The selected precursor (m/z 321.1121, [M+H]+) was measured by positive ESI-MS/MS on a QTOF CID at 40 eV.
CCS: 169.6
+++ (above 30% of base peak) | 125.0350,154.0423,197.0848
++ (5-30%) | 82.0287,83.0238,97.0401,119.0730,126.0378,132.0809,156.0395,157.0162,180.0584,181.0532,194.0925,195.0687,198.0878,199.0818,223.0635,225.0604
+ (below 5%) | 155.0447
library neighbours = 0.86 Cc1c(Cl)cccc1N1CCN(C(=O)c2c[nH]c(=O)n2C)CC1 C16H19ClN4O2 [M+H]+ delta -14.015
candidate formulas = C7H19Cl2FN8O (+1.7 ppm), C15H17ClN4O2 (+2.6 ppm), C8H11F3N10O (-6.6 ppm), C14H21ClO6 (+6.7 ppm), C12H23ClF2O3S (+7.4 ppm); 70 CHNOPSFCl formulas within 10 ppm
formula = C15H17ClN4O2
fragments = 223.0635 C11H12ClN2O+, 197.0848 C10H14ClN2+, 154.0423 C8H9ClN+, 125.0350 C5H5N2O2+, 119.0730 C8H9N+, 97.0401 C4H5N2O+, 83.0238 C3H3N2O+, 82.0287 C4H4NO+
rdbe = 9
smiles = Cc1nnc(CC(=O)N2CCN(c3cccc(Cl)c3)CC2)o1
